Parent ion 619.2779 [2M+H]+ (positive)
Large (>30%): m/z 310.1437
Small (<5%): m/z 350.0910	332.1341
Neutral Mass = 309.1365
Formula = C19H19NO3
Fragments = 310.1437 C19H20NO3+
Instrument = Bruker timsTOF Pro 2
Collision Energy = 20 eV
Ccs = 243.0
